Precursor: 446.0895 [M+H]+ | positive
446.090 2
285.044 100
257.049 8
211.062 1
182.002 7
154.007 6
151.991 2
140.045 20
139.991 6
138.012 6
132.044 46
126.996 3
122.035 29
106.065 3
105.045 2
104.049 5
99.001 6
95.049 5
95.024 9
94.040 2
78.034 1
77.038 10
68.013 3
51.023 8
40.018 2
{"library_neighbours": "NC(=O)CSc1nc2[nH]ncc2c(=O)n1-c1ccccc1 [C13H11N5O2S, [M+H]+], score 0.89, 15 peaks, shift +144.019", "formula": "C20H14F3N5O2S", "fragments": "285.044 C13H9N4O2S+; 132.044 C8H6NO+; 77.038 C6H5+", "diagnostic_ions": "77.038 = phenyl", "smiles": "O=C(CSc1nc2[nH]ncc2c(=O)n1-c1ccccc1)Nc1cccc(C(F)(F)F)c1", "instrument": "Orbitrap ID-X, MSn scans merged into one pseudo-MS2", "collision_energy": "stepped or merged NCE 15/20/40/60"}
